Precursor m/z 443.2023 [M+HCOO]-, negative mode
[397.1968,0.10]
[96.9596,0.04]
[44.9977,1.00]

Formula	C18H25F3N6O
Smiles	CCCN(CCC)C(=O)c1cc2n(n1)C(C(F)(F)F)CC(c1cnn(C)c1)N2
Instrument	Orbitrap ID-X
Collision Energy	20% (normalized)
